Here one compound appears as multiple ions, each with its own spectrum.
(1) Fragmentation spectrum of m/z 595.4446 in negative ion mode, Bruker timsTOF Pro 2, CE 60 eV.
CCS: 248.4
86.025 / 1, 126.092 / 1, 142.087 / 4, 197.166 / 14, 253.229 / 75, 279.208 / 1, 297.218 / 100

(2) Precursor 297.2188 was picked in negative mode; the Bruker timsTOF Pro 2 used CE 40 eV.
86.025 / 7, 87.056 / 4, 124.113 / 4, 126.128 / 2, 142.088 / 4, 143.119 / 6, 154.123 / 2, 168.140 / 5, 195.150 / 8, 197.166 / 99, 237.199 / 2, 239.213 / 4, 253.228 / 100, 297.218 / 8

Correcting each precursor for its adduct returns 298.2259 from 595.4446 as [2M-H]-; 298.2261 from 297.2188 as [M-H]-.
Question: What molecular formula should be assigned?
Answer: C16H30N2O3
Question: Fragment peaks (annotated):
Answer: from the [M-H]- precursor, 253.228 C15H29N2O-, 197.166 C11H21N2O-, 195.150 C11H19N2O-, 143.119 C7H15N2O-, 86.025 C3H4NO2-
Question: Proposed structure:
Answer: CCC(C)N(CC(=O)O)CC(=O)NC1CCCC(C)C1C
